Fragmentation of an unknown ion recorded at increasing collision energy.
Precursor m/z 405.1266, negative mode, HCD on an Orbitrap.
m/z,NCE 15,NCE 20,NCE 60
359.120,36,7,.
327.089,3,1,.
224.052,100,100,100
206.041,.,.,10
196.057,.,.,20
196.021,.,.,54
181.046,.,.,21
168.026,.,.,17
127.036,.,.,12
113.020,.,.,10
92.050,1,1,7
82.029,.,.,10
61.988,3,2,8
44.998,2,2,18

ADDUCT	[M+HCOO]-
FRAGMENTS	359.120 C19H17F2N2O3-
FORMULA	C19H18F2N2O3
SMILES	COc1ccc(N2CC(C(=O)NCc3cc(F)cc(F)c3)CC2=O)cc1
